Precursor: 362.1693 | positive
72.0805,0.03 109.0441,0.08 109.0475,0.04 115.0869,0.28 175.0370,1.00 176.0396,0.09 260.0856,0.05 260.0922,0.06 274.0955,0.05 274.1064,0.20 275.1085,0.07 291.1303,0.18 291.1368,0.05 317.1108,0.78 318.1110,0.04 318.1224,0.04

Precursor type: [M+NH4]+. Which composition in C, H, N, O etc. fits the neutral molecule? C16H19F3N2O3. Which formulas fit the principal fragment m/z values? 317.1108 C14H16F3N2O3+; 274.1064 C13H15F3NO2+; 175.0370 C8H6F3O+; 115.0869 C5H11N2O+; 72.0805 C4H10N+. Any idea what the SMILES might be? CC1CCC(C(N)=O)CN1C(=O)Cc1ccc(OC(F)(F)F)cc1. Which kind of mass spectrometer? Bruker timsTOF Pro 2. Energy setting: stepped 20/40/60 eV. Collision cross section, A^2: 184.8.
